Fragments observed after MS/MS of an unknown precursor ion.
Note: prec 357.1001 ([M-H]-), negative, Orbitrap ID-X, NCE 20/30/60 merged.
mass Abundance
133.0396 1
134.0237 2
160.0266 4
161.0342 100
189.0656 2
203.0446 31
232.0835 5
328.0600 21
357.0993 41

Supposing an [M-H]- ion, M works out to 357.1001 + 1.0073 = 358.1074 Da.
Accurate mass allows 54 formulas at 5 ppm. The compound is C19H19ClN2O3 (-2.9 ppm, 11 rings plus double bonds).
How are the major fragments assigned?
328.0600 C17H13ClN2O3-, loss of C2H5
232.0835 C12H12N2O3-, loss of C7H6Cl
203.0446 C10H7N2O3-, loss of C9H11Cl
Fragment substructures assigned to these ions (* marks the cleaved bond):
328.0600 *Oc1ccc2c(c1)C(NC(C)=O)C(=O)N2Cc1cccc(Cl)c1
232.0835 *N1C(=O)C(NC(C)=O)c2cc(OCC)ccc21
203.0446 *Oc1ccc2c(c1)C(NC(C)=O)C(=O)N2*
Everything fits CCOc1ccc2c(c1)C(NC(C)=O)C(=O)N2Cc1cccc(Cl)c1, a C19H19ClN2O3 molecule.
Exact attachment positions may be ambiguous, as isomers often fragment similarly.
